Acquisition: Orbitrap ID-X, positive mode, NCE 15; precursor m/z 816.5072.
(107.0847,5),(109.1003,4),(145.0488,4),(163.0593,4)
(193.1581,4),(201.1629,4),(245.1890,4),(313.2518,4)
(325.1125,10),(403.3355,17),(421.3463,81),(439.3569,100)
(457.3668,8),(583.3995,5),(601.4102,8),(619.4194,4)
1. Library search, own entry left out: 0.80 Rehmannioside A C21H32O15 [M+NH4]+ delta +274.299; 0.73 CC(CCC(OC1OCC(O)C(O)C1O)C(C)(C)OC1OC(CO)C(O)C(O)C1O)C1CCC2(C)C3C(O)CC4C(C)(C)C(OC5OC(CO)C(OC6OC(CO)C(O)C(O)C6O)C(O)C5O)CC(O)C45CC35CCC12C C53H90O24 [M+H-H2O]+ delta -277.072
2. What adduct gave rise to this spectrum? [M+NH4]+
3. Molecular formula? C42H70O14
4. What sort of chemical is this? Steroids and steroid derivatives / Steroidal glycosides
5. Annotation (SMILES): CC(=CCCC(CO)C1CCC2(C)C3CCC4C(C)(C)C(OC5OC(CO)C(O)C(O)C5O)CC(O)C45CC35CCC12C)COC1OC(CO)C(O)C(O)C1O
